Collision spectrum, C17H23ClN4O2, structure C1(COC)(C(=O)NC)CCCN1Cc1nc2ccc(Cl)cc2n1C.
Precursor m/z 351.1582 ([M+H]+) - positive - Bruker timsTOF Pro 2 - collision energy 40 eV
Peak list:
114.0918 <100> (C6H12NO+) | 179.0377 <75> (C9H8ClN2+) |
153.1031 <13> (C8H13N2O+) | 185.1288 <7> (C9H17N2O2+) |
82.0651 <7> (C5H8N+) | 260.0951 <3> (C14H15ClN3+) |
110.0605 <3> (C6H8NO+) | 126.0921 <2> (C7H12NO+)
Ion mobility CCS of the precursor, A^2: 183.7
